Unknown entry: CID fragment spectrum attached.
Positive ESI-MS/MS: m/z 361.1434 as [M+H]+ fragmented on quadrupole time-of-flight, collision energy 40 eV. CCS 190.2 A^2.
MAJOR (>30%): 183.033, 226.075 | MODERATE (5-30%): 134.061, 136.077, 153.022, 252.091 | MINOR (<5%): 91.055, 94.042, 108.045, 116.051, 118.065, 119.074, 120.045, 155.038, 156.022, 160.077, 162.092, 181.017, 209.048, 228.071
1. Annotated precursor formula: C18H22ClN4O2+
2. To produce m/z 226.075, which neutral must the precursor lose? C8H9NO
3. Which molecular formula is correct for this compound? C18H21ClN4O2
4. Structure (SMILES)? CN(C)C(=O)c1cnc(N2CCN(c3ccc(O)cc3)CC2)c(Cl)c1
